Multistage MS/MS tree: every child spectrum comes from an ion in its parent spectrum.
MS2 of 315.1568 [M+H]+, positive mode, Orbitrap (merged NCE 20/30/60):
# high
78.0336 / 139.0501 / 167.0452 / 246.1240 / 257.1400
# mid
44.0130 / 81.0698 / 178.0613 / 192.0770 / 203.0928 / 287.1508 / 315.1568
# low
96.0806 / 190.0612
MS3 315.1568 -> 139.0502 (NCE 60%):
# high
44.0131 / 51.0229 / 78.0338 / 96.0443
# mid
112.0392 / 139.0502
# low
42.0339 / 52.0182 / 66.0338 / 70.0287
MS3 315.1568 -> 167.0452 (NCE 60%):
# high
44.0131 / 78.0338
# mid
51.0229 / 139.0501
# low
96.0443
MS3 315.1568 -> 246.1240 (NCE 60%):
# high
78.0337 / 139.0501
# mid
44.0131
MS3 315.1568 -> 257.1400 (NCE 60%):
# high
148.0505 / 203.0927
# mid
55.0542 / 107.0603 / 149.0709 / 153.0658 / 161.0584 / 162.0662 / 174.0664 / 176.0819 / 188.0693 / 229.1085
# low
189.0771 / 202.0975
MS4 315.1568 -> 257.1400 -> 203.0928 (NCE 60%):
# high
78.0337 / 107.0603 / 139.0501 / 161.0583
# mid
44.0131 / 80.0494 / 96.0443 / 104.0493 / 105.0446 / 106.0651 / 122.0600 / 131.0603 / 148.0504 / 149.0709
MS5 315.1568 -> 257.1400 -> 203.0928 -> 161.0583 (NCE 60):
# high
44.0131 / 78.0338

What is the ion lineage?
C15H19N6O2+ -(C2H3N3)-> C13H16N3O2+
C15H19N6O2+ -(CH2N2O)-> C14H17N4O+ -(C4H6)-> C10H11N4O+ -(C2H4N)-> C8H7N3O+
{"formula": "C15H18N6O2", "smiles": "NC(=O)c1ccc(C(=O)N2CCCC(Cn3ccnn3)C2)nc1"}
